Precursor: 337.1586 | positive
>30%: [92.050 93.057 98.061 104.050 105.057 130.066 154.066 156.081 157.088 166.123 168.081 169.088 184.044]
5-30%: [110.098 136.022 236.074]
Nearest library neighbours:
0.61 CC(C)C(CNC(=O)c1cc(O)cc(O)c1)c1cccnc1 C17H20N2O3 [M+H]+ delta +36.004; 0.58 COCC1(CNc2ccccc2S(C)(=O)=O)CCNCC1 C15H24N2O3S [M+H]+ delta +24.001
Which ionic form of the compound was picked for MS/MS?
[M+H]+
Mass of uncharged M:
336.1508
What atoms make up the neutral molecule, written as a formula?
C17H24N2O3S
Please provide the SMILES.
CS(=O)(=O)c1ccccc1N1CCC(C(=O)N2CCCC2)CC1
Instrument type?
Bruker timsTOF Pro 2
Collision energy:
60 eV
Collision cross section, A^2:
174.7
